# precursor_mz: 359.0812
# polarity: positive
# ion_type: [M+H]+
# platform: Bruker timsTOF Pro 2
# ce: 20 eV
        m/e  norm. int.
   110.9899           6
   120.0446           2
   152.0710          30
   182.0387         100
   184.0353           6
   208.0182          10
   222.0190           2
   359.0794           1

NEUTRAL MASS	358.0736
FORMULA	C16H14N4O4S
RDBE	12
SMILES	COC(=O)c1ccc(NC(=O)NCc2noc(-c3cccs3)n2)cc1
